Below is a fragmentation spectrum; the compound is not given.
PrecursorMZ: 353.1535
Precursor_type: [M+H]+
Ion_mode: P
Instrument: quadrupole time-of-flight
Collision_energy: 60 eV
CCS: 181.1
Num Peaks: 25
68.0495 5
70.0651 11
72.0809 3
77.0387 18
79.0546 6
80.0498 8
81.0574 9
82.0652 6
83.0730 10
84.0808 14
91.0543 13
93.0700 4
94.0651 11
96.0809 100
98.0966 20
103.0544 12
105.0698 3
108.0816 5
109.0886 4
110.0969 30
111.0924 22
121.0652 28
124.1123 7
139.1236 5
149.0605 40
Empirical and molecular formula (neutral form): C17H24N2O4S
Q: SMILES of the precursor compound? Cc1cc(C(=O)O)cc(S(=O)(=O)N2CCC(N3CCCC3)C2)c1C
